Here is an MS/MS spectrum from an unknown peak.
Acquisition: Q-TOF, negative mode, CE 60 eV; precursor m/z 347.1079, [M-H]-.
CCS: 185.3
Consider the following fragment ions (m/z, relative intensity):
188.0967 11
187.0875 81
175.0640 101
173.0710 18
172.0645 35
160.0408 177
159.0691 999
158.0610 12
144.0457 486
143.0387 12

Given [M-H]-, one obtains M = 347.1079 + 1.0073 = 348.1152 Da.
Accurate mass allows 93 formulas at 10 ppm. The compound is C17H20N2O4S (+2.3 ppm, 9 rings plus double bonds).
Peak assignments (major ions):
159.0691 C10H9NO-, loss of C7H10NO3S
144.0457 C9H6NO-, loss of C8H13NO3S
Candidate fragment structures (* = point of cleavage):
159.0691 *c1ccc2c(c1)C(C)(C)C(=O)N2
Match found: C17H20N2O4S / Cc1occc1CN(C)S(=O)(=O)c1ccc2c(c1)C(C)(C)C(=O)N2
